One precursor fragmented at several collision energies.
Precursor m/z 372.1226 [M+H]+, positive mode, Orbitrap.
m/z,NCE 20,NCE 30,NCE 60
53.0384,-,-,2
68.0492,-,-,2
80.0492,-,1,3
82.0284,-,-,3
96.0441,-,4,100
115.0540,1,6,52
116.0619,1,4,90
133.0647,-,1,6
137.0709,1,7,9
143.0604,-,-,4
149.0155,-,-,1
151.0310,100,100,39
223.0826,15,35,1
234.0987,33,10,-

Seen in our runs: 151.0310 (C9H8Cl+) tops the low-energy scan, 96.0441 (C5H6NO+) tops the high-energy scan.
Q: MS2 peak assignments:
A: 234.0987 C10H12N5O2+; 151.0310 C9H8Cl+; 116.0619 C9H8+; 115.0540 C9H7+; 96.0441 C5H6NO+
Q: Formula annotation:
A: C18H18ClN5O2
Q: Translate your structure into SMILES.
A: c1cc(C2CCN2C(=O)c2nnn(Cc3cc(C)no3)c2C)ccc1Cl
